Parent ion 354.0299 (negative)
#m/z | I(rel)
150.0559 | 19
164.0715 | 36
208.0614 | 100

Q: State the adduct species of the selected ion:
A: [M-H]-
Q: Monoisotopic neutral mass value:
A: 355.0378
Q: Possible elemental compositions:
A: C18H6ClN7 (-0.4 ppm), C16H15Cl2NO4 (-1.8 ppm), C15H15ClFN3S2 (-2.3 ppm), C16H10N3O5P (+3.9 ppm), C10H4F3N9O3 (-4.9 ppm); 63 CHNOPSFCl formulas within 5 ppm
Q: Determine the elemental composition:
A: C16H15Cl2NO4
Q: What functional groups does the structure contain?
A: carboxylic acid; ester; methoxy; benzene ring; aryl chloride
Q: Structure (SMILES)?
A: COC(=O)C1=C(C)NC(C)=C(C(=O)O)C1c1cccc(Cl)c1Cl
Q: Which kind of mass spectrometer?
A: Orbitrap ID-X
Q: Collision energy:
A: 20% (normalized)
